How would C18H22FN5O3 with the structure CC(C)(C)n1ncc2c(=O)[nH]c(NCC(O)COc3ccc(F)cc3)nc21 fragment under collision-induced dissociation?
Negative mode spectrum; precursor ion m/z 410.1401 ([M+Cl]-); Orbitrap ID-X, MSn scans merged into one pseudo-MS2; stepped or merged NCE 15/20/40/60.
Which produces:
Large, > 30 %:
111.0252 262.1306 374.1626
Medium, 5–30 %:
232.1204
